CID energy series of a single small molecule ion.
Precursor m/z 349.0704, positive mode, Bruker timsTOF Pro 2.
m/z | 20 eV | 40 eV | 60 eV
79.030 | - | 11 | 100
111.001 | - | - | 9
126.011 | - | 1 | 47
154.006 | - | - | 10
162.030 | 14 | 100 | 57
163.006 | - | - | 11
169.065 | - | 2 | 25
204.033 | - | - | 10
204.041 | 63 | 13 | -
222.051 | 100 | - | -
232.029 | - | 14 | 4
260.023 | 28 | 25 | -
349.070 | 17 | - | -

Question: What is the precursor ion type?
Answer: [M+H]+
Question: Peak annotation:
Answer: 260.023 C12H7ClN3O2+, 232.029 C11H7ClN3O+, 222.051 C9H8N3O4+, 204.041 C9H6N3O3+, 204.033 C10H7ClN3+, 162.030 C7H4N3O2+, 126.011 C6H5ClN+
Question: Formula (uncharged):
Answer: C15H13ClN4O4
Question: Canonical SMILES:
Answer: c1cnc(C(=O)NCCC(=O)O)c(C(=O)Nc2ccc(Cl)cc2)n1
